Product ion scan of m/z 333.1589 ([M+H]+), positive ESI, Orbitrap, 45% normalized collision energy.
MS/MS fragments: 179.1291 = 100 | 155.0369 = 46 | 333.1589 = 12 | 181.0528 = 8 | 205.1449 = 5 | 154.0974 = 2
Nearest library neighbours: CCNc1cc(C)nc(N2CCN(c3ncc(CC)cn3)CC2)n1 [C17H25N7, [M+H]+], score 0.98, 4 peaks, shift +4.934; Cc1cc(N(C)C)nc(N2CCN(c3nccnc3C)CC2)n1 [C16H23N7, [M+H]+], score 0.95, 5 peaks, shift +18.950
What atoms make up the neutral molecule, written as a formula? C16H21ClN6
Which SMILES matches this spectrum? Cc1cc(N(C)C)nc(N2CCN(c3ccc(Cl)cn3)CC2)n1
